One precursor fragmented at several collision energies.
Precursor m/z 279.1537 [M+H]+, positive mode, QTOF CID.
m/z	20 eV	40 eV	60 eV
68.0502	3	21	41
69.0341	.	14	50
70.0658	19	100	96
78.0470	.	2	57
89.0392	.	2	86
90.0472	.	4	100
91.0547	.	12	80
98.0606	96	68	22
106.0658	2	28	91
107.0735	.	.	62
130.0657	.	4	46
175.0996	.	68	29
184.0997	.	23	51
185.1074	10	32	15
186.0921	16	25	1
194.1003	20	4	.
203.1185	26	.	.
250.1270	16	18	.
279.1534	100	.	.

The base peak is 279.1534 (C15H23N2OS+) when the collision energy is low and 90.0472 (C7H6+) when it is high.
fragments: 250.1270 C14H20NOS+; 203.1185 C12H15N2O+; 194.1003 C11H16NS+; 186.0921 C12H12NO+; 185.1074 C12H13N2+; 184.0997 C12H12N2+; 175.0996 C11H13NO+; 130.0657 C9H8N+
formula: C15H22N2OS
smiles: CC(C)SCc1cccc(NC(=O)C2CCNC2)c1
